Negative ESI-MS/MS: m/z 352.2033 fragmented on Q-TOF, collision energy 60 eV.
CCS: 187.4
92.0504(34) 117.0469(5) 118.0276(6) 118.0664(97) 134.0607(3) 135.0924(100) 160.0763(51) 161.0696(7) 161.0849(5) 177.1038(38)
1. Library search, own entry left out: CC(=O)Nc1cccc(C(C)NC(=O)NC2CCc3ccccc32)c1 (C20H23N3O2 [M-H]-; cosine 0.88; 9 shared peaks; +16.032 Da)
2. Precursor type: [M-H]-
3. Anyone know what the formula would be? C21H27N3O2
4. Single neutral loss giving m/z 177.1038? C11H13NO
5. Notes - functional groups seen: amide, urea, benzene ring
6. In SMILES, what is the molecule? CC(=O)Nc1cccc(C(C)NC(=O)NC(C)c2cc(C)ccc2C)c1
